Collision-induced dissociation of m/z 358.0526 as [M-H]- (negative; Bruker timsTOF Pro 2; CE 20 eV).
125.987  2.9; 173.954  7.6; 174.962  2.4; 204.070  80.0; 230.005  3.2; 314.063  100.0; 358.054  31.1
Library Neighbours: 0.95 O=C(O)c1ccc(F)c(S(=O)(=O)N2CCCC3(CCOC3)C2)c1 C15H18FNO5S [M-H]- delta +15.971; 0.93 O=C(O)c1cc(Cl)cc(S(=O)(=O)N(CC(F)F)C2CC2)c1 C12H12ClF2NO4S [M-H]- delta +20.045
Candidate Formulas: C15H18ClNO5S (+1.3 ppm), C9H10F5N7OS (+3.1 ppm), C9H13F4N7S2 (-3.1 ppm), C19H10ClN5O (+6.9 ppm), C9H18Cl2F3N3O4 (-7.7 ppm); 125 CHNOPSFCl formulas within 10 ppm
Formula: C15H18ClNO5S
Smiles: O=C(O)c1cc(Cl)cc(S(=O)(=O)N(CC2CCOC2)C2CC2)c1
Name: 3-chloro-5-{cyclopropyl[(oxolan-3-yl)methyl]sulfamoyl}benzoic acid
